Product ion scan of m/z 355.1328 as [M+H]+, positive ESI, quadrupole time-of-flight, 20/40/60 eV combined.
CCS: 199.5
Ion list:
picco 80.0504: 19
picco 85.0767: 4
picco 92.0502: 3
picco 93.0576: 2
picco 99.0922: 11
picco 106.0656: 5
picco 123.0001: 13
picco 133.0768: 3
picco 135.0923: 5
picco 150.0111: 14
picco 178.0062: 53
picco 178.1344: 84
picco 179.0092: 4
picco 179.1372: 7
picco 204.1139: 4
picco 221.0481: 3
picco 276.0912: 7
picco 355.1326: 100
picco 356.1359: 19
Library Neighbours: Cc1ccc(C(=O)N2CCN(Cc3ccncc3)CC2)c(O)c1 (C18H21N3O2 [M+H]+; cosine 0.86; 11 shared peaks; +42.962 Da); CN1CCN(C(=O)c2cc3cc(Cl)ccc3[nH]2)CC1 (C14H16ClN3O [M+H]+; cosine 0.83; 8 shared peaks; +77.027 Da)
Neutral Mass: 354.1247
Candidate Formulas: C19H19ClN4O (+2.2 ppm), C18H20F2O5 (-6.7 ppm), C20H22N2S2 (+8.7 ppm); 91 CHNOPSFCl formulas within 10 ppm
Formula: C19H19ClN4O
Smiles: O=C(c1cc2cc(Cl)ccc2[nH]1)N1CCN(Cc2ccncc2)CC1
